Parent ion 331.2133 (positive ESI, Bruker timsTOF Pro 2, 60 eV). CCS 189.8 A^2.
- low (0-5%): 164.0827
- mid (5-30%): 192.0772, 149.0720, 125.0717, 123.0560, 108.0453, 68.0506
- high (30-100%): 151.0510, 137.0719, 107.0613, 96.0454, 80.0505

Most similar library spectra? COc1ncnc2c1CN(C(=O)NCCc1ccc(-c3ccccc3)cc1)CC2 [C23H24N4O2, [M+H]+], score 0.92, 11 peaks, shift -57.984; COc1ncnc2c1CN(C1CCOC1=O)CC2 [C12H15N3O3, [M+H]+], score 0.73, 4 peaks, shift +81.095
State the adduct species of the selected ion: [M+H]+
Candidate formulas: C10H28ClFN8O (+0.5 ppm), C18H26N4O2 (+1.4 ppm), C15H30ClF3N2 (+3.2 ppm), C16H31N2O3P (-3.7 ppm), C17H30O6 (+5.4 ppm); 20 CHNOPSFCl formulas within 10 ppm
Elemental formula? C18H26N4O2
Major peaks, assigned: 192.0772 C9H10N3O2+, 137.0719 C7H9N2O+, 123.0560 C6H7N2O+, 108.0453 C6H6NO+, 107.0613 C6H7N2+, 96.0454 C5H6NO+, 80.0505 C5H6N+, 68.0506 C4H6N+
Which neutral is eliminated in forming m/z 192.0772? C9H17N
Elucidated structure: COc1ncnc2c1CN(C(=O)NC1CC1C1CCCCC1)CC2
